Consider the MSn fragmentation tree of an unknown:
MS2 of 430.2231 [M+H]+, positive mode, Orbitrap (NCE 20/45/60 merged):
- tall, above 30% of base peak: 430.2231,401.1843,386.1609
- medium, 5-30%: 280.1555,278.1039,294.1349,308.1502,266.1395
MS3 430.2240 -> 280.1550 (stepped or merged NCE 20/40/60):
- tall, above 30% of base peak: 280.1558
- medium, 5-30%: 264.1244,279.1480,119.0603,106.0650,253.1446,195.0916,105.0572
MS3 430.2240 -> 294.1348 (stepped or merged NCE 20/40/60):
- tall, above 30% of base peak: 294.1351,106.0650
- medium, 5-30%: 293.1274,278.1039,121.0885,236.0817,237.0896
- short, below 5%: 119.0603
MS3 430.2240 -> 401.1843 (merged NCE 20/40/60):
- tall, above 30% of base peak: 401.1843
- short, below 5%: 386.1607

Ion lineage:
C25H28N5O2+ -(C9H10O2)-> C16H18N5+
C25H28N5O2+ -(C9H12O)-> C16H16N5O+
C25H28N5O2+ -(C2H5)-> C23H23N5O2+
{"formula": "C25H27N5O2", "name": "N-{2-[4-(diethylamino)phenyl]-6-methyl-2H-benzotriazol-5-yl}-2-phenoxyacetamide", "smiles": "CCN(CC)c1ccc(-n2nc3cc(C)c(NC(=O)COc4ccccc4)cc3n2)cc1"}
